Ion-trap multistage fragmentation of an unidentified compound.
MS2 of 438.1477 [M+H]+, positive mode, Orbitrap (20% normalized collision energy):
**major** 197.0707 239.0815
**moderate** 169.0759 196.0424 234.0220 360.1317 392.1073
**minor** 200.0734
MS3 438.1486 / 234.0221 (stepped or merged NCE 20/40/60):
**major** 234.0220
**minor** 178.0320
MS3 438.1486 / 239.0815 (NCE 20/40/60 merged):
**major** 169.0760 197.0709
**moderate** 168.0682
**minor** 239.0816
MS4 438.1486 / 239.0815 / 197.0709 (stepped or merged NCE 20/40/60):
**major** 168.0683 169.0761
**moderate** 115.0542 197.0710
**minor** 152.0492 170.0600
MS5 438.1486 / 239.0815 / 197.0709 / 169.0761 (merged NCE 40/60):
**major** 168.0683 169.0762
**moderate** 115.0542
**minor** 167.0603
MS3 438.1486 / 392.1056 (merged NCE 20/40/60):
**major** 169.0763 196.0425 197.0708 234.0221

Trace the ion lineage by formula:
C23H24N3O4S+, minus C12H16N2O gives C11H8NO3S+
C23H24N3O4S+, minus C9H13NO2S gives C14H11N2O2+, minus C2H2O gives C12H9N2O+, minus CO gives C11H9N2+
C23H24N3O4S+, minus C2H6O gives C21H18N3O3S+
FORMULA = C23H23N3O4S
SMILES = CCOC(=O)c1c(NC(=O)CC2Nc3cccc4cccc(c34)NC2=O)sc(C)c1C
